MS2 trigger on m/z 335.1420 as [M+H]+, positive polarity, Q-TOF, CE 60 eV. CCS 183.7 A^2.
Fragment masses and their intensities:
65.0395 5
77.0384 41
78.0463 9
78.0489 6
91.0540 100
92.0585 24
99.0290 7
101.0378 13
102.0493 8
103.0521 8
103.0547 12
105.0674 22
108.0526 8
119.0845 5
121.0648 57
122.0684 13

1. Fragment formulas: 121.0648 C8H9O+; 103.0547 C8H7+; 101.0378 C8H5+; 91.0540 C7H7+; 77.0384 C6H5+
2. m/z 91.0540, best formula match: C7H7+
3. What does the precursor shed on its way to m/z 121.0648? C9H14N2O2S
4. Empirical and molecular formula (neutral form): C17H22N2O3S
5. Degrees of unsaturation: 8
6. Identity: 3-(1-{[(3-methoxyphenyl)methyl]amino}ethyl)-N-methylbenzene-1-sulfonamide
7. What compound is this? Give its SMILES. CNS(=O)(=O)c1cccc(C(C)NCc2cccc(OC)c2)c1
